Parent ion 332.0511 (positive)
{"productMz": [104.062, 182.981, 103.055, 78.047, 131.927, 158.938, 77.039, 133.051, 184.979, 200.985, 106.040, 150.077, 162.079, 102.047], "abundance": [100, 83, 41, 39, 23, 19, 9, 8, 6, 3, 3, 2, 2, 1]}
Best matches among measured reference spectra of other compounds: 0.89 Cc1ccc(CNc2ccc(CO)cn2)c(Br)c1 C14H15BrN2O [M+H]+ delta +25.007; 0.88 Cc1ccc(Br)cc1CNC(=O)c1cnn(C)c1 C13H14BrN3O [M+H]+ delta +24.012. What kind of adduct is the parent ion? [M+H]+. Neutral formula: C14H14BrN5. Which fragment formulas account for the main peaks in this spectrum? 182.981 C8H8Br+; 133.051 C6H5N4+; 104.062 C8H8+; 103.055 C8H7+; 77.039 C6H5+. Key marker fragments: 77.039 = phenyl. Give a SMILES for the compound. Cc1cc(Br)ccc1CNc1ncnc2c1ncn2C. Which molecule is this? N-[(4-bromo-2-methylphenyl)methyl]-9-methyl-9H-purin-6-amine. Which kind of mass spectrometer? Bruker timsTOF Pro 2. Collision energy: 60 eV. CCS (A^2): 239.3.
